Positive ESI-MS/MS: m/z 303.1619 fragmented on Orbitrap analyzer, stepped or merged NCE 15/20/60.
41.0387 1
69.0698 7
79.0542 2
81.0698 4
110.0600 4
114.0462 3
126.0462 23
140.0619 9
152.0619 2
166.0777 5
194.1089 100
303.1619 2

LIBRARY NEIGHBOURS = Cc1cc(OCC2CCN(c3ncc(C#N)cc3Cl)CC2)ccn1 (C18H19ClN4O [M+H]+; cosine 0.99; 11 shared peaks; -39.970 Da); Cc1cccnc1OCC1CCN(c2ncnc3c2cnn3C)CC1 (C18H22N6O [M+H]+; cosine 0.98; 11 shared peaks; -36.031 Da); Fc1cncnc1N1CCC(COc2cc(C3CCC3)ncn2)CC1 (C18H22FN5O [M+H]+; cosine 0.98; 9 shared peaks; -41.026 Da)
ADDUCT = [M+H]+
CANDIDATE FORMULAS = C8H21ClF2N8 (+0.2 ppm), C16H19FN4O (+1.1 ppm), C18H23ClN2 (-1.2 ppm), C19H18N4 (+4.9 ppm); 11 CHNOPSFCl formulas within 5 ppm
FORMULA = C16H19FN4O
FRAGMENTS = 194.1089 C10H13FN3+, 166.0777 C8H9FN3+, 140.0619 C6H7FN3+, 126.0462 C5H5FN3+, 110.0600 C6H8NO+, 81.0698 C6H9+, 69.0698 C5H9+
SMILES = Cc1cnccc1OCC1CCN(c2ncncc2F)CC1
NAME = 5-fluoro-4-(4-{[(3-methylpyridin-4-yl)oxy]methyl}piperidin-1-yl)pyrimidine
